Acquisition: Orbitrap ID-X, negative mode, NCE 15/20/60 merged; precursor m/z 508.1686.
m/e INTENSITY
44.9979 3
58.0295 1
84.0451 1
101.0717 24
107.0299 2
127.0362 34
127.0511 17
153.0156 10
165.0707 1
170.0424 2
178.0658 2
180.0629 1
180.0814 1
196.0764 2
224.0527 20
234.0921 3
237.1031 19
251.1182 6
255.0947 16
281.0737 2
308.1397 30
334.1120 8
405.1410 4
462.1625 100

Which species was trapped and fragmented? [M+HCOO]-. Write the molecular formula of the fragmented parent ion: C27H24F2N3O5-. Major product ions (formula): 462.1625 C26H22F2N3O3-, 308.1397 C18H18N3O2-, 237.1031 C15H13N2O-, 224.0527 C11H8F2NO2-, 101.0717 C4H9N2O-. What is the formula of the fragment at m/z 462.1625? C26H22F2N3O3-. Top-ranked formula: C26H23F2N3O3. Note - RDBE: 16. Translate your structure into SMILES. CC(NC(=O)Cc1cc(F)cc(F)c1)C(=O)NC1C(=O)N(C)c2ccccc2-c2ccccc21.
